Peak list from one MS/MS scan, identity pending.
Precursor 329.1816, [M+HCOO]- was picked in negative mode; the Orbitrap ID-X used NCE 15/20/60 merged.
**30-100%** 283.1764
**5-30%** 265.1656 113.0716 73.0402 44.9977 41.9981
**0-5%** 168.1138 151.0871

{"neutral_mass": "284.1848", "precursor_ion": "C14H25N4O5-", "fragments": "283.1764 C13H23N4O3-, 73.0402 C2H5N2O-, 41.9981 CNO-", "neutral_losses": "CH2O2 (formic acid from the adduct) to 283.1764", "diagnostic_ions": "41.9981 = cyanate", "formula": "C13H24N4O3", "rdbe": "4", "class": "Organic acids and derivatives > Carboxylic acids and derivatives > Amino acids, peptides, and analogues", "groups": "amide, secondary amine, pyrrolidine", "smiles": "CC(C)CC(NC(=O)C1CCCN1)C(=O)NCC(N)=O", "name": "Melanostatin", "reported_from": "Streptomyces clavifer"}
